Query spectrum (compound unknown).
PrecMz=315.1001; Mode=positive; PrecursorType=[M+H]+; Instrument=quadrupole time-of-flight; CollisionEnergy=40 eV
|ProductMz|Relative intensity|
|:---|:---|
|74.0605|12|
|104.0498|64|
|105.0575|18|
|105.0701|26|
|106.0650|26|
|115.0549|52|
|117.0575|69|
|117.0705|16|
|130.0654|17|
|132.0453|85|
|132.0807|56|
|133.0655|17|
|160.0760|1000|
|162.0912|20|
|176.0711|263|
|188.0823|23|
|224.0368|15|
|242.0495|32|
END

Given [M+H]+, one obtains M = 315.1001 - 1.0073 = 314.0928 Da.
Formula: C13H18N2O5S, -2.6 ppm, RDBE 6 (one of 59 candidates at 10 ppm).
Can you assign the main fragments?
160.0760 C10H10NO+, loss of C3H9NO4S
132.0807 C9H10N+, loss of C4H9NO5S
132.0453 C8H6NO+, loss of C5H13NO4S
117.0575 C8H7N+, loss of C5H12NO5S
104.0498 C7H6N+, loss of C6H13NO5S
Substructure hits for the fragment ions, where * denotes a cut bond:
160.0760 *c1ccc(N2CCCC2=O)cc1
Assigned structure O=C1CCCN1c1ccc(S(=O)(=O)NC(CO)CO)cc1; molecular formula C13H18N2O5S.
